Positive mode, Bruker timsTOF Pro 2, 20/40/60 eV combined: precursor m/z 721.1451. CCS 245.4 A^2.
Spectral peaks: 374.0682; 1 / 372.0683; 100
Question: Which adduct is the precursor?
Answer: [2M+Na]+
Question: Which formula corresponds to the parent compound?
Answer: C17H16FNO4S
